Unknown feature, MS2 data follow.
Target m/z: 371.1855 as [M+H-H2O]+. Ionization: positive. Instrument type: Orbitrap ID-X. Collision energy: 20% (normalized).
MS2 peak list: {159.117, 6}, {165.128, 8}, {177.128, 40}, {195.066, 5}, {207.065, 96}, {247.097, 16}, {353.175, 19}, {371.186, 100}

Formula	C22H28O6
Class	Lipids and lipid-like molecules > Prenol lipids > Terpene lactones
Smiles	c1(O)c(CC=C(C)CCC=C(C)CCC(=O)O)c(OC)c(C)c2c1C(=O)OC2
Name	Mycophenolic acid IV
